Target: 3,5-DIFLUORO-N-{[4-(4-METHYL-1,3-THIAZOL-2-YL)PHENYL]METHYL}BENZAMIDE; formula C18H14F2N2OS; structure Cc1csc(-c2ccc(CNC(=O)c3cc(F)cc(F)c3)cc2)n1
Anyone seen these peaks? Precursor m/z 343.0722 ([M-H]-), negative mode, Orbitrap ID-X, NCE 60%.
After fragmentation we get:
- Big peaks (above 30% of base peak): 113.0201 / 93.0139
- Mid-size peaks (5-30%): 174.0373 / 73.0077 [C6H-] / 70.9954
- Small peaks (below 5%): 157.0098
